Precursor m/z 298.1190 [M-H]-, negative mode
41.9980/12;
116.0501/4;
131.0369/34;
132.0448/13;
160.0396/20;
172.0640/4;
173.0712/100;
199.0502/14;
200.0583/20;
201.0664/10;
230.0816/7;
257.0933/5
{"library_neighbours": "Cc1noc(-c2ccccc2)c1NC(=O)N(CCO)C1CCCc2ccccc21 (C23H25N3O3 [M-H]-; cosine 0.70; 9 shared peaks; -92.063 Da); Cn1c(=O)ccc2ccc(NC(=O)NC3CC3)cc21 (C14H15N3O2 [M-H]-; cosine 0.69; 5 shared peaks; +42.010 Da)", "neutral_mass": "299.1270", "formula": "C16H17N3O3", "fragments": "200.0583 C11H8N2O2-; 199.0502 C11H7N2O2-; 173.0712 C10H9N2O-; 160.0396 C9H6NO2-; 41.9980 CNO-", "smiles": "Cc1noc(-c2ccccc2)c1NC(=O)C1CCNC(=O)C1", "instrument": "Orbitrap ID-X", "collision_energy": "NCE 30"}
